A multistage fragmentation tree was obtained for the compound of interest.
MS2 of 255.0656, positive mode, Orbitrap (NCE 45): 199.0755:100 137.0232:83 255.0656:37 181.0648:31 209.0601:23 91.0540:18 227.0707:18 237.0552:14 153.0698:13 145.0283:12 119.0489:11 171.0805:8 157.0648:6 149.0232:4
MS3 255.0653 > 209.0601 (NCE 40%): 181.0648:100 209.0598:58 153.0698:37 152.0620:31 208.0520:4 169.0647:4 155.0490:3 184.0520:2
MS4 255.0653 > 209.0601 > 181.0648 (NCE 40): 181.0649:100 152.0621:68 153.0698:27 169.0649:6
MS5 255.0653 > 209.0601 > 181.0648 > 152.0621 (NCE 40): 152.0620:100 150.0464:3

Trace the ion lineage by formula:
C15H11O4+ -(CH2O2)-> C14H9O2+ -(CO)-> C13H9O+ -(CHO)-> C12H8+
adduct	[M+H]+
formula	C15H10O4
np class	Shikimates and Phenylpropanoids > Flavonoids
smiles	O=C1C(=Cc2ccc(O)cc2)Oc2cc(O)ccc21
name	Hispidol
reported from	Retama raetam, Glycine max
